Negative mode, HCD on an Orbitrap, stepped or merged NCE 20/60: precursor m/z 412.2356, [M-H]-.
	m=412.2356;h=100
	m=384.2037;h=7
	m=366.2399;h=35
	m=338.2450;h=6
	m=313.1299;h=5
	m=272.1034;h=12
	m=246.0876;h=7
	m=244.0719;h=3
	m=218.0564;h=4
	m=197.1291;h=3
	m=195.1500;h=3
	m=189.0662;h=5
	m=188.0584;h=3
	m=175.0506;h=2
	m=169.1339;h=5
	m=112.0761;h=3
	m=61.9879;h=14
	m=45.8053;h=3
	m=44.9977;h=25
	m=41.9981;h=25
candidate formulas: C21H39Cl2F2N (+0.3 ppm), C22H31N5O3 (+0.5 ppm), C16H32N9O2P (+2.9 ppm); 26 CHNOPSFCl formulas within 5 ppm
formula: C22H31N5O3
neutral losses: C2H4 (ethylene) to 384.2037
diagnostic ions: 41.9981 = cyanate
groups: amide; tertiary amine; benzene ring; piperidine; pyrrolidine; pyrimidine
smiles: CCn1c(=O)[nH]c2cc(C(=O)N(C)C3CCN(C4CCN(C)CC4)C3)ccc2c1=O
